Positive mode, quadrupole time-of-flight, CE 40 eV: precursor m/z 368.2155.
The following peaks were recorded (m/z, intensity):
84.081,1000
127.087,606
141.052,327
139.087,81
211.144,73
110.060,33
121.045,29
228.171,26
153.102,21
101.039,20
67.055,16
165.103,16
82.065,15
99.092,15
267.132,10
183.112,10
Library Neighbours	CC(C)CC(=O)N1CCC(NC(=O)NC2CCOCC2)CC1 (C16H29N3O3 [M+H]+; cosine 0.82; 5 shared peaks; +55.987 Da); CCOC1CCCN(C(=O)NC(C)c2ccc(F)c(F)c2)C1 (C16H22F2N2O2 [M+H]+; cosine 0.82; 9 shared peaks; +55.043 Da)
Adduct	[M+H]+
Formula	C19H27F2N3O2
Fragments	141.052 C8H7F2+, 127.087 C6H11N2O+, 84.081 C5H10N+
Smiles	CC(NC(=O)N1CCCC(NC2CCOCC2)C1)c1ccc(F)cc1F
Name	N-[(1S)-1-(2,4-difluorophenyl)ethyl]-3-[(oxan-4-yl)amino]piperidine-1-carboxamide
